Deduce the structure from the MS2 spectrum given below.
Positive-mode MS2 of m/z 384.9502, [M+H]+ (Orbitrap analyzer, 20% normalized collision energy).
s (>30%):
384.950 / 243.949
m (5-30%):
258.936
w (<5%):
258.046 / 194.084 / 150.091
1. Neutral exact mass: 383.9429
2. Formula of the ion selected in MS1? C13H10IN2O2S+
3. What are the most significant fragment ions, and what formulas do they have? 258.046 C13H10N2O2S+, 243.949 C7H5IN2+
4. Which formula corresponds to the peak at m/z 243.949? C7H5IN2+
5. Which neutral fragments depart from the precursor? I (an iodine radical) to 258.046
6. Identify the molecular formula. C13H9IN2O2S
7. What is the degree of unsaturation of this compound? 10
8. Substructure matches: benzene ring; pyridine
9. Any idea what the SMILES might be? O=S(=O)(c1ccccc1)n1c(I)cc2cccnc21
